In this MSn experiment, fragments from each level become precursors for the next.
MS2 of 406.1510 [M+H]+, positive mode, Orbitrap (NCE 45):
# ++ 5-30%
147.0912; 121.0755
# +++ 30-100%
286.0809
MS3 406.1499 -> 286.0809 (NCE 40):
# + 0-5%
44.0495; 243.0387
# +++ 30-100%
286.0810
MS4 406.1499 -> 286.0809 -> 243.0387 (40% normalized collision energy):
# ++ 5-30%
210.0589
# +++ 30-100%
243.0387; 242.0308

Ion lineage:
C22H21FN5S+ -(C7H8N2)-> C15H13FN3S+ -(C2H5N)-> C13H8FN2S+
1. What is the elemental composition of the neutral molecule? C22H20FN5S
2. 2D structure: Cc1sc2ncnc(N3CCN(c4ccccn4)CC3)c2c1-c1ccc(F)cc1
